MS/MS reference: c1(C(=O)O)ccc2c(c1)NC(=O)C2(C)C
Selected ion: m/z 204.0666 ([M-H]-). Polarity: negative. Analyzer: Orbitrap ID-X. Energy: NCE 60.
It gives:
144.045	106
145.053	999
160.076	66
